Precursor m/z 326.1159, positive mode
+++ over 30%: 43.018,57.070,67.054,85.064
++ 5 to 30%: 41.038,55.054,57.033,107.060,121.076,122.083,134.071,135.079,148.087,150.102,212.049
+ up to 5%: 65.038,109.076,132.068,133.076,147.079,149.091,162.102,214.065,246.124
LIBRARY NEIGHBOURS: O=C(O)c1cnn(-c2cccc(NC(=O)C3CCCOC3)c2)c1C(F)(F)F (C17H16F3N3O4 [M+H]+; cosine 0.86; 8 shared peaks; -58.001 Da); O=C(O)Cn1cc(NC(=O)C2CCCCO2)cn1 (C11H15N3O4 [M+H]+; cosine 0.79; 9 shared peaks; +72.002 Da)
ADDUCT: [M+H]+
FORMULA: C14H19N3O4S
SMILES: CN1c2ccc(NC(=O)C3CCOCC3)cc2N(C)S1(=O)=O
INSTRUMENT: Orbitrap ID-X
COLLISION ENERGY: NCE 60%
